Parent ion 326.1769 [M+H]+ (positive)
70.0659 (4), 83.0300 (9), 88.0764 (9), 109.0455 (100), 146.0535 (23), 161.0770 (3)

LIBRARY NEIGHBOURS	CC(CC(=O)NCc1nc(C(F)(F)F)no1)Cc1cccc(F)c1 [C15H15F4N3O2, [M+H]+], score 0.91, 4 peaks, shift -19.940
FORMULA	C17H24FNO4
PRECURSOR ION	C17H25FNO4+
GROUPS	ester; amide; alcohol; methoxy; benzene ring; aryl fluoride
SMILES	COC(=O)C(C(C)O)N(C)C(=O)CC(C)Cc1cccc(F)c1
INSTRUMENT	Bruker timsTOF Pro 2
COLLISION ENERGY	60 eV
CCS	172.8
